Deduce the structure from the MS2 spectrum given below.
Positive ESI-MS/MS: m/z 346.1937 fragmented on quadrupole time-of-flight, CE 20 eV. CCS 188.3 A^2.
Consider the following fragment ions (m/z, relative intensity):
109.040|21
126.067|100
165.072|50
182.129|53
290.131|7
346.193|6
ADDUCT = [M+H]+
NEUTRAL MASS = 345.1853
FRAGMENTS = 165.072 C10H10FO+, 126.067 C5H8N3O+, 109.040 C5H5N2O+
FORMULA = C19H24FN3O2
RDBE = 9
GROUPS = amide; benzene ring; pyrazole; aryl fluoride
SMILES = Cc1cc(C(=O)NC2CCCOc3c(F)cccc32)nn1C(C)(C)C
